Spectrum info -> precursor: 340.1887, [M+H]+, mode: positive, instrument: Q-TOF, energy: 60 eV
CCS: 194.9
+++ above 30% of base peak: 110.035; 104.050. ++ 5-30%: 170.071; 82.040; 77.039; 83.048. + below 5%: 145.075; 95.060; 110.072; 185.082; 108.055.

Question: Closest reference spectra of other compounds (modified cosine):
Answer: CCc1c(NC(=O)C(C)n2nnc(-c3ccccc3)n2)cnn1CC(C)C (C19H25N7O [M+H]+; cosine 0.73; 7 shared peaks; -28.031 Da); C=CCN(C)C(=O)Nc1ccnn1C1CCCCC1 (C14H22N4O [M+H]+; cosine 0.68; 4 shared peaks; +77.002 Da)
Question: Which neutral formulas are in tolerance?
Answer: C17H21N7O (+2.0 ppm), C11H23F2N7O3 (-4.8 ppm), C12H27FN5O3P (-6.3 ppm), C14H25N7OS (-8.0 ppm), C18H26FNO4 (-9.3 ppm); 34 CHNOPSFCl formulas within 10 ppm
Question: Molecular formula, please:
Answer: C17H21N7O
Question: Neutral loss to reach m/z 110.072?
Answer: C12H14N4O
Question: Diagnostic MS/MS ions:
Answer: 77.039 = phenyl
Question: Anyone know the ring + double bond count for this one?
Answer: 11
Question: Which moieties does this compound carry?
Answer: amide; benzene ring; pyrazole
Question: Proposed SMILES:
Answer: CC(C(=O)Nc1cnn(C(C)(C)C)c1)n1nnc(-c2ccccc2)n1
Question: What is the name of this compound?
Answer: N-(1-tert-butyl-1H-pyrazol-4-yl)-2-(5-phenyl-2H-1,2,3,4-tetrazol-2-yl)propanamide
